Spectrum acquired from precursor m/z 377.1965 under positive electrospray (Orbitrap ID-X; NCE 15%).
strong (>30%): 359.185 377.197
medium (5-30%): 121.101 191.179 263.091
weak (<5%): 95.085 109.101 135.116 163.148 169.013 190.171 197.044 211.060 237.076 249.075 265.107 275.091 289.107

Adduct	[M+H]+
Candidate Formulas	C12H30F2N6OS2 (+0.4 ppm), C21H28O6 (+1.7 ppm), C15H24N10S (-3.7 ppm), C17H27F3N4S (-4.3 ppm), C19H25FN4O3 (-4.9 ppm); 34 CHNOPSFCl formulas within 5 ppm
Formula	C21H28O6
Neutral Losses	H2O (water) to 359.185
Class	Organoheterocyclic compounds > Naphthopyrans
Groups	carboxylic acid, alcohol
Smiles	CC12CCC3C(C)(C)C(O)CCC3(C)C1Cc1c(oc(C(=O)O)cc1=O)O2
